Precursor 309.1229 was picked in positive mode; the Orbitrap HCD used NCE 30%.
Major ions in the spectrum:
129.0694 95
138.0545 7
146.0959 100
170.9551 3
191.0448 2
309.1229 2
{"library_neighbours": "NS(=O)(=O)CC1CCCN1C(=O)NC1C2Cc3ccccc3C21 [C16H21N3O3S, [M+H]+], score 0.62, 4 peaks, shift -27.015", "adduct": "[M+H-H2O]+", "formula": "C18H18N2O4", "precursor_ion": "C18H17N2O3+", "fragments": "146.0959 C10H12N+, 138.0545 C7H8NO2+, 129.0694 C10H9+", "groups": "alcohol; urea; benzene ring", "smiles": "O=C(NCC1(O)CCc2ccccc21)Nc1ccc2c(c1)OCO2"}
